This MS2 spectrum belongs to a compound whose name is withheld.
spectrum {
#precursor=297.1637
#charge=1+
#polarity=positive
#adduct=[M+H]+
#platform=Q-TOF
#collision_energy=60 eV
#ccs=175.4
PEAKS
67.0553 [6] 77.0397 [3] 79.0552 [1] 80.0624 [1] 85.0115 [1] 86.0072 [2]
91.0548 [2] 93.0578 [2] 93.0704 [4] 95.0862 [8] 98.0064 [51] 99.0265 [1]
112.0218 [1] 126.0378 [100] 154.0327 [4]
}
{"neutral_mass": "296.1558", "precursor_ion": "C15H25N2O2S+", "fragments": "154.0327 C7H8NOS+, 126.0378 C6H8NS+, 98.0064 C4H4NS+, 95.0862 C7H11+, 93.0704 C7H9+, 67.0553 C5H7+", "formula": "C15H24N2O2S", "rdbe": "5", "groups": "amide; methoxy; thiazole", "smiles": "c1cnc(CCCC(=O)NC2CC(C)(OC)C2(C)C)s1"}
